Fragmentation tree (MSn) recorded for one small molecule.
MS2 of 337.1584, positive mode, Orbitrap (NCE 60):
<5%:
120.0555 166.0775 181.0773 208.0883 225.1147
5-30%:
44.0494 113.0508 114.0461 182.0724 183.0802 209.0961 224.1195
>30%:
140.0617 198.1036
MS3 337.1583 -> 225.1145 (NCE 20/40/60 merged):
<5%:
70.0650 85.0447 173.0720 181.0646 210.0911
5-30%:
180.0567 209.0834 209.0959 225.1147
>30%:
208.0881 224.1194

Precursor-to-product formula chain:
C15H19F2N6O+ -(C5H5FN2)-> C10H14FN4O+
Question: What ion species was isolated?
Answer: [M+H]+
Question: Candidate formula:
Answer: C15H18F2N6O
Question: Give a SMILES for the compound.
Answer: CC(C)c1nc(N2CCN(c3ncncc3F)CC2)[nH]c(=O)c1F
Question: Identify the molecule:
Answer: 5-fluoro-2-[4-(5-fluoropyrimidin-4-yl)piperazin-1-yl]-6-(propan-2-yl)-3,4-dihydropyrimidin-4-one
